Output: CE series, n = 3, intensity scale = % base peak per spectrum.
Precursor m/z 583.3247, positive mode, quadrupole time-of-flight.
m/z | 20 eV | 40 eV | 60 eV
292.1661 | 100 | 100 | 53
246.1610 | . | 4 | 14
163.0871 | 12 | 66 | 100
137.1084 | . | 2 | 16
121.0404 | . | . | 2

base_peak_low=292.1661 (C15H22N3O3+); base_peak_high=163.0871 (C9H11N2O+)
Q: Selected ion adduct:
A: [2M+H]+
Q: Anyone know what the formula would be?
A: C15H21N3O3
Q: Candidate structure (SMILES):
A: CC1CCn2ncc(C(=O)NC(CC3CC3)C(=O)O)c2C1
